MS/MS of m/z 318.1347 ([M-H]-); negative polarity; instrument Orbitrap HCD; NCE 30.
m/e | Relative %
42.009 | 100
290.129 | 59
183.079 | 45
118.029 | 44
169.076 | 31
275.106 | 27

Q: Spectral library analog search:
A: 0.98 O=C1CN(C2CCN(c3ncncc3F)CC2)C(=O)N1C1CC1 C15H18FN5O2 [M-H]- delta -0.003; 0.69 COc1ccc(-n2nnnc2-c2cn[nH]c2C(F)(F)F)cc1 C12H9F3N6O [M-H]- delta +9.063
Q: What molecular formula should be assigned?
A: C18H17N5O
Q: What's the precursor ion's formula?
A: C18H16N5O-
Q: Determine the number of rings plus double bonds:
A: 13
Q: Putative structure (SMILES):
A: n1nnn(-c2ccc(OC)cc2)c1-c1c[nH]c2c(C)c(C)ccc12
Q: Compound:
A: 3-[1-(4-methoxyphenyl)-1H-tetraazol-5-yl]-6,7-dimethyl-1H-indole
